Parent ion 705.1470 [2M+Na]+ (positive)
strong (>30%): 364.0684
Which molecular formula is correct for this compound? C15H11F4N3O2
From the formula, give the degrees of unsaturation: 10
Which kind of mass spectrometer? Bruker timsTOF Pro 2
Collision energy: 20 eV
CCS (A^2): 232.4
